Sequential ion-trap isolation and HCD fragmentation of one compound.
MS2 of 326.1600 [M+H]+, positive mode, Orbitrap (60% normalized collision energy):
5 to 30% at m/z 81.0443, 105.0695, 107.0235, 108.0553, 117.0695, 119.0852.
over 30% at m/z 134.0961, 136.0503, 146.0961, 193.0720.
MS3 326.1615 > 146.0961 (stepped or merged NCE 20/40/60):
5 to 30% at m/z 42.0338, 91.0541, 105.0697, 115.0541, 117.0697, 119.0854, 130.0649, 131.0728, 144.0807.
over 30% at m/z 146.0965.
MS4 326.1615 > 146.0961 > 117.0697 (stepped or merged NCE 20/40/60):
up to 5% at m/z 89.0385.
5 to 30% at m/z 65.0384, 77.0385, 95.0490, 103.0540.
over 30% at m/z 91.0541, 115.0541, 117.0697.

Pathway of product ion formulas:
C17H20N5O2+ -(C7H8N4O2)-> C10H12N+ -(CH3N)-> C9H9+
{"formula": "C17H19N5O2", "smiles": "Cn1c(=O)c2[nH]c(CN3CCc4ccccc4C3)nc2n(C)c1=O", "name": "8-(3,4-dihydroisoquinolin-2(1H)-ylmethyl)-1,3-dimethyl-3,9-dihydro-1H-purine-2,6-dione"}
